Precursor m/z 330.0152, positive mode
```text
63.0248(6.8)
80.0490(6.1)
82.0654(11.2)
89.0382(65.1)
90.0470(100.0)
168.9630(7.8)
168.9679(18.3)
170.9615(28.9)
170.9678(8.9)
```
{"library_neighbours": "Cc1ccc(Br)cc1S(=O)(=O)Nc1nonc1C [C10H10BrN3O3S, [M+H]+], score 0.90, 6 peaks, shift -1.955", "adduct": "[M+H-NH3]+", "formula": "C13H19BrN2O2S", "precursor_ion": "C13H17BrNO2S+", "fragments": "90.0470 C7H6+; 89.0382 C7H5+; 82.0654 C5H8N+", "smiles": "Cc1cc(S(=O)(=O)N2CCC(N)CC2C)ccc1Br", "instrument": "Bruker timsTOF Pro 2", "collision_energy": "60 eV", "ccs": "162.6"}
